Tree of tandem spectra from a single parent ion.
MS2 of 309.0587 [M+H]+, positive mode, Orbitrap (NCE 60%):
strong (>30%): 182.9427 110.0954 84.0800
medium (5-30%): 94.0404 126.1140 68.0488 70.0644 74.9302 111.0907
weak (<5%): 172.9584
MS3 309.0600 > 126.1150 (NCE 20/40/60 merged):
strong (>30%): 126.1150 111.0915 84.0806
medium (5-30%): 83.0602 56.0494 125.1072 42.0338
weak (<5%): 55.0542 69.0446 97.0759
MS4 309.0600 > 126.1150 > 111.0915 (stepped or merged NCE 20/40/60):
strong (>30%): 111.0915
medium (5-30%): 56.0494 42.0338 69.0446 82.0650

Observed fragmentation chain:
C14H18BrN2O+ -(C7H4BrO)-> C7H14N2+ -(CH3)-> C6H11N2+
Question: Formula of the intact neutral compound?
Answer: C14H17BrN2O
Question: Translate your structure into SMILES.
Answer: O=C(c1ccccc1Br)N1CC(N2CCCC2)C1
